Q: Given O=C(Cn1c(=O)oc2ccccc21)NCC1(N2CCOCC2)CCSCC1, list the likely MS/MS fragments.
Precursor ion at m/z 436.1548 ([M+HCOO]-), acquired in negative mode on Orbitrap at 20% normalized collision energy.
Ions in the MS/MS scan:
44.9976 10
148.0397 11
390.1491 100
